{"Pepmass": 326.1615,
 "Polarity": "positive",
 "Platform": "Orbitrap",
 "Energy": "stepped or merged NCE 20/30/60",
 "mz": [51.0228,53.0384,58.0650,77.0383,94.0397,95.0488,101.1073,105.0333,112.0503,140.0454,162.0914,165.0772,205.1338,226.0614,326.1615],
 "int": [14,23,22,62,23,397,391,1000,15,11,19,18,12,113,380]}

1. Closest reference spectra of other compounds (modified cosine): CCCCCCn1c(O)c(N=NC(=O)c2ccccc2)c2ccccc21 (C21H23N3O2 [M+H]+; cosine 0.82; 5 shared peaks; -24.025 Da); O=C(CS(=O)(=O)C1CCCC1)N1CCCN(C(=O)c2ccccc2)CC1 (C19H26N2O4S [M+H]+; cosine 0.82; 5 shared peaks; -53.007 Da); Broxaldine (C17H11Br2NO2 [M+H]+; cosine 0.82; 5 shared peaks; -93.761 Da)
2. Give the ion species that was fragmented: [M+H]+
3. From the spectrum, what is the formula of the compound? C17H19N5O2
4. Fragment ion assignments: 105.0333 C7H5O+; 101.1073 C5H13N2+; 95.0488 C6H7O+; 77.0383 C6H5+
5. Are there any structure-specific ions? 105.0333 = benzoyl; 77.0383 = phenyl
6. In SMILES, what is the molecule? Nc1nccnc1C(=O)N1CCCN(C(=O)c2ccccc2)CC1
